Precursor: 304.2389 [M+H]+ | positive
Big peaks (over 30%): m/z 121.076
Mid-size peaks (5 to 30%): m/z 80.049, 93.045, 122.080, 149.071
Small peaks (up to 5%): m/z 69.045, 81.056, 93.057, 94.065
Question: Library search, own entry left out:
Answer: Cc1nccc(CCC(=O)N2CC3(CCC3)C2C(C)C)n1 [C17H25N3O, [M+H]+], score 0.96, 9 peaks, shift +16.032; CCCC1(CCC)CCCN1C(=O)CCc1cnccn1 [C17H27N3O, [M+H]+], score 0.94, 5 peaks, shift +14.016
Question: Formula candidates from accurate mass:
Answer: C18H29N3O (+1.9 ppm), C16H34NO2P (-3.6 ppm), C17H34ClNO (-4.2 ppm), C11H26FN9 (+6.9 ppm); 6 CHNOPSFCl formulas within 10 ppm
Question: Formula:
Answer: C18H29N3O
Question: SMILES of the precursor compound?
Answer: CCCC1(CCC)CCCN1C(=O)CCc1ccnc(C)n1
Question: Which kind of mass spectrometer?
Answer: Bruker timsTOF Pro 2
Question: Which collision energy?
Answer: 60 eV
Question: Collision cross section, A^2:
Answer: 176.9
